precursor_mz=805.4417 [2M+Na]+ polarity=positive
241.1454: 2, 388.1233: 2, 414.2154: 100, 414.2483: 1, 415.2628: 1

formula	C24H29N3O2
fragments	414.2154 C24H29N3NaO2+
instrument	Bruker timsTOF Pro 2
collision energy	60 eV
ccs	286.2
